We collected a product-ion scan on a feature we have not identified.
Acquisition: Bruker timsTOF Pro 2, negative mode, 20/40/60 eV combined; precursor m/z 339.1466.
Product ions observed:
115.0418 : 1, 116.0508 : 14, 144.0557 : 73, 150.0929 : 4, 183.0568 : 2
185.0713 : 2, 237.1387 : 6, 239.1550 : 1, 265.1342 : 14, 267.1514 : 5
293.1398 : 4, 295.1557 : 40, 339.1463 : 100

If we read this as [M-H]-, the neutral should be 339.1466 + 1.0073 = 340.1539 Da.
Accurate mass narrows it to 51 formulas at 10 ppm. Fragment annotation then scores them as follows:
C18H20N4O3 +1.0 ppm, 100%
C15H21FN4O4 -2.4 ppm, 99%
C12H21N8O2P +4.0 ppm, 99%
The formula C18H20N4O3 best accounts for the observed fragments, at +1.0 ppm and RDBE 11.
My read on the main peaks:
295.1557 C17H19N4O-, loss of carbon dioxide (CO2)
293.1398 C17H17N4O-, loss of formic acid (or H2O + CO) (CH2O2)
150.0929 C9H12NO-, loss of C9H7N3O2
144.0557 C8H6N3-, loss of C10H13NO3
Candidate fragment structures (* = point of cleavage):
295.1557 *C1CC2CCCCC2N1C(=O)c1ccc(-n2ccnn2)cc1
293.1398 *C1CC2CCCCC2N1C(=O)c1ccc(-n2ccnn2)cc1
144.0557 *c1ccc(-n2ccnn2)cc1
The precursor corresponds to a C18H20N4O3 species with structure O=C(O)C1CC2CCCCC2N1C(=O)c1ccc(-n2ccnn2)cc1.
